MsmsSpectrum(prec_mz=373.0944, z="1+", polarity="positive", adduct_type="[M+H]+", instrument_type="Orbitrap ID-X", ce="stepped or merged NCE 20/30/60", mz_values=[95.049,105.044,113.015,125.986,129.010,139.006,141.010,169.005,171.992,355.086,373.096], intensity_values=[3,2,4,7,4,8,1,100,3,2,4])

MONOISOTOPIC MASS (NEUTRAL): 372.0877
What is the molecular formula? C19H17ClN2O4
Structure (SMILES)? COc1cccc(-c2cc(CNC(=O)c3cc(Cl)ccc3OC)no2)c1
